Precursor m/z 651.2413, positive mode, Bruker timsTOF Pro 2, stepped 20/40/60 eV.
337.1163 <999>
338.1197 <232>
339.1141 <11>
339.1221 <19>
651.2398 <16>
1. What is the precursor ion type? [2M+Na]+
2. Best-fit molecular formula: C17H18N2O4
3. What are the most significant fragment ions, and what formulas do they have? 337.1163 C17H18N2NaO4+
